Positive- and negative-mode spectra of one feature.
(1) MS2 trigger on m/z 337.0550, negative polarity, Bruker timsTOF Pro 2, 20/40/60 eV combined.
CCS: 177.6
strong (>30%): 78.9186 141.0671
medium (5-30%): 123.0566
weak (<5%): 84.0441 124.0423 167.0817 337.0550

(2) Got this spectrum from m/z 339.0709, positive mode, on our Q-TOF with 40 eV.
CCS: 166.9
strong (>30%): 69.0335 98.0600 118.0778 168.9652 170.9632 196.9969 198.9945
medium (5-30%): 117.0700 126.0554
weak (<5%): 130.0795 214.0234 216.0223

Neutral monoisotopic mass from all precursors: 338.0623 from 337.0550 as [M-H]-; 338.0636 from 339.0709 as [M+H]+.
Give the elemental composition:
C15H19BrN2O2
Annotated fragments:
from the [M+H]+ precursor, 196.9969 C9H10Br+; 168.9652 C7H6Br+; 118.0778 C9H10+; 98.0600 C5H8NO+; 69.0335 C4H5O+
Canonical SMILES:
CC(Cc1ccc(Br)cc1)NC(=O)CNC(=O)C1CC1
